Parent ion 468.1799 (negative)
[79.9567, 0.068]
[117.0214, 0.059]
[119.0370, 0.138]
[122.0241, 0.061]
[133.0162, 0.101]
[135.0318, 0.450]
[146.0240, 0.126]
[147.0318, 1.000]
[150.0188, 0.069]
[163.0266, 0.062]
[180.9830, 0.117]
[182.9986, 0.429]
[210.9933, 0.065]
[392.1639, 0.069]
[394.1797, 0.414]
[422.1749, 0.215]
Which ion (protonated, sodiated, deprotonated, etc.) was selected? [M+HCOO]-. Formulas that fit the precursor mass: C15H29F4N3O4S (+0.5 ppm), C12H28ClF2N7O5 (+2.0 ppm), C20H29N3O5S (-2.6 ppm), C17H31Cl2N5O3 (+3.1 ppm), C23H31ClFNOS (+4.3 ppm); 68 CHNOPSFCl formulas within 5 ppm. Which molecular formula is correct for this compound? C20H29N3O5S. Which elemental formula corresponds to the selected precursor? C21H30N3O7S-. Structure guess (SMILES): CCCN(CCC)C(=O)C1CCN(S(=O)(=O)c2ccc3c(c2)NC(=O)CO3)CC1. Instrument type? Orbitrap ID-X. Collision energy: NCE 60%.
